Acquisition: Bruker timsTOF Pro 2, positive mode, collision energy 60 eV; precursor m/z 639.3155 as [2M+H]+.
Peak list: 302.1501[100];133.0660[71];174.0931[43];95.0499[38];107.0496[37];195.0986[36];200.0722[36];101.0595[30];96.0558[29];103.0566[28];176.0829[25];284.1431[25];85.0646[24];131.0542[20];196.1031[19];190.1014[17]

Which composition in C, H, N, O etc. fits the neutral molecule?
C16H21N3O4
Substructures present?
alcohol, benzene ring
Assigned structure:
C(Oc1cccc(CO)c1)c1cn(CC2(O)CCCOC2)nn1
